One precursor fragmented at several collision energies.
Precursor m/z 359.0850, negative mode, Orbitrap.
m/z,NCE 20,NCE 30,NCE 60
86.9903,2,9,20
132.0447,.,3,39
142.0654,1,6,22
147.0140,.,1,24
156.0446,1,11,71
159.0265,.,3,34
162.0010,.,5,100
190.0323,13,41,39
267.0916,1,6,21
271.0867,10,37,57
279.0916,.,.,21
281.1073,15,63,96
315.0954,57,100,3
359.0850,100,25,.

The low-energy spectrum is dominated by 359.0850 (C21H15N2O2S-), the high-energy spectrum by 162.0010 (C8H4NOS-).
Adduct	[M-H]-
Formula	C21H16N2O2S
Smiles	O=C1C(C)SC2(C(=O)Nc3ccccc32)N1c1ccc2ccccc2c1
